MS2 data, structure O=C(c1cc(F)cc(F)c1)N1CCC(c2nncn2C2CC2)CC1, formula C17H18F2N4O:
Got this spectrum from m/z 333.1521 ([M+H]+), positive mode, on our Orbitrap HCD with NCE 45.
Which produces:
82.0649,10;108.0555,14;110.0711,6;141.0144,100;153.0508,14
219.0684,18
